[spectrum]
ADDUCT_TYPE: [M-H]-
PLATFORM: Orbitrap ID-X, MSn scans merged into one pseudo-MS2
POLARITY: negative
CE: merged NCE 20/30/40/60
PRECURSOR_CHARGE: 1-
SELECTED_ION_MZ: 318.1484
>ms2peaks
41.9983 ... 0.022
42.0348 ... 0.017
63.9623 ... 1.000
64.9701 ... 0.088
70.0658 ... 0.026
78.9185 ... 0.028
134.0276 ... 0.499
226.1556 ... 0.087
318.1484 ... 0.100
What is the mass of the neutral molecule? 319.1566. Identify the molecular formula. C13H25N3O4S. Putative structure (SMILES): O=C(NCCN1CCOCC1(C)C)N1CCS(=O)(=O)CC1.
